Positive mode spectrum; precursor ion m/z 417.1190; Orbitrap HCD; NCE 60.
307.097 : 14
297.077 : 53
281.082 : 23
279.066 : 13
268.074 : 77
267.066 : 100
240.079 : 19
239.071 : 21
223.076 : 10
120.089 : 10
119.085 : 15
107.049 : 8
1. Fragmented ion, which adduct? [M+H]+
2. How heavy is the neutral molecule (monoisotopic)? 416.1107
3. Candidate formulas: C18H20F3N2O4P (+1.1 ppm), C12H22F2N6O4S2 (+1.3 ppm), C21H20O9 (+2.4 ppm), C15H21FN6O3S2 (+4.0 ppm); 113 CHNOPSFCl formulas within 5 ppm
4. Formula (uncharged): C21H20O9
5. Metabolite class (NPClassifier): Shikimates and Phenylpropanoids; Isoflavonoids
6. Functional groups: phenol; alcohol; benzene ring
7. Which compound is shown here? Puerarin
8. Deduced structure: O=c1c(-c2ccc(O)cc2)coc2c(C3OC(CO)C(O)C(O)C3O)c(O)ccc12
9. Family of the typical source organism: Fabaceae
